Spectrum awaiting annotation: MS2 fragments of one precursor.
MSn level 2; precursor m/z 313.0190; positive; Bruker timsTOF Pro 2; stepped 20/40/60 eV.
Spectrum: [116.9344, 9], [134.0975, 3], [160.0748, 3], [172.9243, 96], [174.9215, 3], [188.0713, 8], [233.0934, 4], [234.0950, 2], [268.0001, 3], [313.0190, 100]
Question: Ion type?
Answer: [M+H]+
Question: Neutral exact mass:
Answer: 312.0110
Question: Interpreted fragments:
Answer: 188.0713 C11H10NO2+, 172.9243 C5H2BrO2+, 116.9344 C3H2Br+
Question: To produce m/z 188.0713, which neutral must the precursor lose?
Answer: CH4BrNO
Question: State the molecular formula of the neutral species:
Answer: C12H13BrN2O3
Question: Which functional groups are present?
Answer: amide, lactam, piperidine, furan, aryl bromide
Question: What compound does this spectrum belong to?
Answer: (4aR,7aS)-1-(3-bromofuran-2-carbonyl)-octahydro-1H-pyrrolo[3,4-b]pyridin-5-one
Question: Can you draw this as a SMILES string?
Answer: O=C1NCC2C1CCCN2C(=O)c1occc1Br
